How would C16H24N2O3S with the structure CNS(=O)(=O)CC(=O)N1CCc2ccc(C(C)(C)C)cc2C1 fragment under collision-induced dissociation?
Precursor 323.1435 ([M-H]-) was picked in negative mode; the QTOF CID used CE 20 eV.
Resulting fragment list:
|m/e|I|ion|
|:-:|:-:|:-:|
|323.144|1.000|C16H23N2O3S-|
|108.012|0.557|C2H6NO2S-|
|245.165|0.182||
|76.969|0.120|CHO2S-|
|133.991|0.106|C3H4NO3S-|
|93.996|0.061|CH4NO2S-|
|86.026|0.035||
|92.989|0.024|CH3NO2S-|
CCS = 185.1
